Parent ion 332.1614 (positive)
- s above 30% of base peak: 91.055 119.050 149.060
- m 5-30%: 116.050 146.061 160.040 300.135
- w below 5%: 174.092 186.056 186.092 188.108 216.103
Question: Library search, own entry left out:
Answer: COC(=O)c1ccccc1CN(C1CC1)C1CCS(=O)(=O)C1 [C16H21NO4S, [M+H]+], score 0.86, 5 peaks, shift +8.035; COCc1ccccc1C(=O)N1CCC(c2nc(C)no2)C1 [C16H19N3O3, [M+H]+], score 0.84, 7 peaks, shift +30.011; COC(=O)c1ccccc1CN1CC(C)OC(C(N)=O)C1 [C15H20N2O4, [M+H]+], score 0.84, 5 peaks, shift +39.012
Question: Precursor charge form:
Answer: [M+H]+
Question: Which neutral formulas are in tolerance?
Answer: C14H28ClF2NOS (-2.1 ppm), C16H26ClNO4 (-2.8 ppm), C17H21N3O4 (+2.8 ppm); 44 CHNOPSFCl formulas within 10 ppm
Question: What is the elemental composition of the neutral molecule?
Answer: C17H21N3O4
Question: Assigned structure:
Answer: COCc1ccccc1C(=O)N1CC(C)OC(c2nnc(C)o2)C1
Question: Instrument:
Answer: Bruker timsTOF Pro 2
Question: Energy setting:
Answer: 40 eV
Question: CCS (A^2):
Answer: 169.1
